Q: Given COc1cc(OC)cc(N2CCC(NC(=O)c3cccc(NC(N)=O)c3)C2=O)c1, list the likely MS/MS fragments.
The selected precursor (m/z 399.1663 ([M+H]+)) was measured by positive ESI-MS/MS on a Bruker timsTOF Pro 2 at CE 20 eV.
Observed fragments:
strong (>30%): 163.0507 [C8H7N2O2+] 220.0973 [C12H14NO3+] 399.1669 [C20H23N4O5+]
medium (5-30%): 146.0239 [C8H4NO2+] 356.1608 [C19H22N3O4+] 381.1564 [C20H21N4O4+]
weak (<5%): 120.0448 [C7H6NO+] 192.1024 [C11H14NO2+] 338.1505 [C19H20N3O3+] 353.1615 [C19H21N4O3+]
CCS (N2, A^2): 205.0
